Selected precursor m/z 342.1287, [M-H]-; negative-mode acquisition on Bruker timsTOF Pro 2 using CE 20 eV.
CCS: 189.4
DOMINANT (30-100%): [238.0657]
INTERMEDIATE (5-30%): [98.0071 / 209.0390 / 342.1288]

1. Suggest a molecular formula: C18H21N3O2S
2. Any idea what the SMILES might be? Cc1csc(CNC(=O)C2CC(=O)N(CCc3ccccc3)C2)n1
